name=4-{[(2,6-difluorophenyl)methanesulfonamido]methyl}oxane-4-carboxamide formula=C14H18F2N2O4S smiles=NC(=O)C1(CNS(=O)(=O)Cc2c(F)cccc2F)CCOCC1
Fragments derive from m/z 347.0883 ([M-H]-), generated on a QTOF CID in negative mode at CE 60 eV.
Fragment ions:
190.1033, 3.6; 186.0027, 18.6; 159.0366, 3.9; 138.0362, 54.5
134.0411, 30.2; 128.0720, 100.0; 127.0360, 30.1; 126.0553, 65.4
120.0268, 3.2; 110.0611, 73.7; 110.0415, 96.9; 108.0454, 31.4
102.0347, 29.2; 98.0608, 57.9; 91.9811, 14.1; 90.0331, 3.8
83.0496, 8.7; 80.0499, 3.7; 64.9704, 22.4; 63.9632, 9.4
Collision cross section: 173.4
